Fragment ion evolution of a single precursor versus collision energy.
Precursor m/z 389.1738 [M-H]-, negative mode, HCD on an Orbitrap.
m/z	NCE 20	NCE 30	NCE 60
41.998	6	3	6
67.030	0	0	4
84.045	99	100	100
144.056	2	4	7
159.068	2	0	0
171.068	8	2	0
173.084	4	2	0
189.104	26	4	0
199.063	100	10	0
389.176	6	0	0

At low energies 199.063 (C10H7N4O-) dominates the spectrum; 84.045 (C4H6NO-) does so at high energies.
{"formula": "C21H22N6O2", "smiles": "c1nccn1-c1ccc(CNC(=O)Nc2ccc(CN3CCCC3=O)cc2)cn1"}
